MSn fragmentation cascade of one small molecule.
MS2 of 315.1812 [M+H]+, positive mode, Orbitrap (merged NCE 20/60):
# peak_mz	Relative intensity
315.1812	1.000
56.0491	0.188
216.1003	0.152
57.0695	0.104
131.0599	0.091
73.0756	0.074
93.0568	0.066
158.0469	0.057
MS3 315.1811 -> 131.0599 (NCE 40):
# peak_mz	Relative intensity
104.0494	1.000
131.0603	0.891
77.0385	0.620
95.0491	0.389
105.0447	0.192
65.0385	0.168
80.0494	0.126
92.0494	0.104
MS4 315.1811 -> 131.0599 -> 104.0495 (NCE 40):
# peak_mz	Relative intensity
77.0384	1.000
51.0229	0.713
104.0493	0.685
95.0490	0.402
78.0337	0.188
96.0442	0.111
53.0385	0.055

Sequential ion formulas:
C17H23N4O2+ -(C9H16N2O2)-> C8H7N2+ -(CHN)-> C7H6N+
FORMULA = C17H22N4O2
SMILES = COc1cc(Nc2ccc(NC(=O)CC(C)C)cc2)nc(C)n1
